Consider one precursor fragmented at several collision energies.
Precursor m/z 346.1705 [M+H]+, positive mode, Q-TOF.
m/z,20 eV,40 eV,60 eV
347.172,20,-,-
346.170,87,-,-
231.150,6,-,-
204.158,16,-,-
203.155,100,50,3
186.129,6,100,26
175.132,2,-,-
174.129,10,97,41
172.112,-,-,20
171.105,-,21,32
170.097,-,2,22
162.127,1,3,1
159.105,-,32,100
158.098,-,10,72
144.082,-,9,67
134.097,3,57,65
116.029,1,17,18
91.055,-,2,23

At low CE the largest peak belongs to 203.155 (C13H19N2+); by high CE, 159.105 (C11H13N+) is largest.
Can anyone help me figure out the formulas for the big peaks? 203.155 C13H19N2+, 186.129 C13H16N+, 174.129 C12H16N+, 172.112 C12H14N+, 171.105 C12H13N+, 170.097 C12H12N+, 159.105 C11H13N+, 158.098 C11H12N+
Assigned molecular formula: C17H23N5OS
SMILES: Cc1nnc(NC(=O)CN2CCCC2c2cccc(N(C)C)c2)s1
